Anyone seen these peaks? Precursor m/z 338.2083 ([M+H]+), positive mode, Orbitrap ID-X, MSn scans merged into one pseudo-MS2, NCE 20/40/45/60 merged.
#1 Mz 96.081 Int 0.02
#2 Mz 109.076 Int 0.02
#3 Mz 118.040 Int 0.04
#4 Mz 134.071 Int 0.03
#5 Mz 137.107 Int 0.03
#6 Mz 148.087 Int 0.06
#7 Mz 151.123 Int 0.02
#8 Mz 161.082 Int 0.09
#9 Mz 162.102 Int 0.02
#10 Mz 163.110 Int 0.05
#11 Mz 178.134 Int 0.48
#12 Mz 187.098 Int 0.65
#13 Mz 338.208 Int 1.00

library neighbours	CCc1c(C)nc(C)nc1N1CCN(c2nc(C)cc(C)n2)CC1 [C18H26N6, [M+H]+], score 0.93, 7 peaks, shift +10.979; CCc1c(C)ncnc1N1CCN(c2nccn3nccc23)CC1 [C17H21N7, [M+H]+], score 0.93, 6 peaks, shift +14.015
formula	C18H23N7
smiles	CCc1c(C)nc(C)nc1N1CCN(c2ccn3nccc3n2)CC1
